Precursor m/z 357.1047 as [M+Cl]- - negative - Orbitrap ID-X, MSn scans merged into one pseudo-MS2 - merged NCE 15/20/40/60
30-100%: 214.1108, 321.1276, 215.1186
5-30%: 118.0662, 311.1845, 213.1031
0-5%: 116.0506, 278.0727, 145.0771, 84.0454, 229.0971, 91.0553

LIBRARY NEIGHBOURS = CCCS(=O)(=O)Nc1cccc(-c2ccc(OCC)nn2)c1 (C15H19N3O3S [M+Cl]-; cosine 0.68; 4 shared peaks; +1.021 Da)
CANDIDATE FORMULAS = C16H22N2O3S (+0.6 ppm), C24H18O (-1.4 ppm), C19H18F4 (+2.6 ppm); 22 CHNOPSFCl formulas within 5 ppm
FORMULA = C16H22N2O3S
FRAGMENTS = 321.1276 C16H21N2O3S-, 278.0727 C13H14N2O3S-, 215.1186 C13H15N2O-, 214.1108 C13H14N2O-, 213.1031 C13H13N2O-, 118.0662 C8H8N-, 116.0506 C8H6N-
NEUTRAL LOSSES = ClH (hydrogen chloride) to 321.1276
SMILES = CC(C)S(=O)(=O)Nc1ccc2c(c1)CN(C(=O)C1CC1)CC2
